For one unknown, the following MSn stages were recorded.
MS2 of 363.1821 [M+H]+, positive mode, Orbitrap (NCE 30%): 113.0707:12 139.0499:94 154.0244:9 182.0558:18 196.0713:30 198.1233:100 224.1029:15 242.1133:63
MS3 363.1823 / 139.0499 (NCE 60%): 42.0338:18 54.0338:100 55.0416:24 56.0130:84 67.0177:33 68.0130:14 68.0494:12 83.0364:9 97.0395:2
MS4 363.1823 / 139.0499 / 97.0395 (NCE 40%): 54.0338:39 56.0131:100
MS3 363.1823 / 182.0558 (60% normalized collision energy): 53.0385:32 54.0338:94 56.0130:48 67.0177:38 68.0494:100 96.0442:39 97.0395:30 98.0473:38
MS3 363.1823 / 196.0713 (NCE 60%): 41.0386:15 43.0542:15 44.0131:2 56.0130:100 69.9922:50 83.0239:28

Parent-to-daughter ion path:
C18H24FN4O3+, minus C12H17FN2O gives C6H7N2O2+, minus C2H2O gives C4H5N2O+
C18H24FN4O3+, minus C11H16FN gives C7H8N3O3+
C18H24FN4O3+, minus C10H14FN gives C8H10N3O3+
Which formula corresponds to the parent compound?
C18H23FN4O3
Output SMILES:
CCc1ccc(NC(=O)N2CCC3(C2)NC(=O)N(C(C)C)C3=O)cc1F
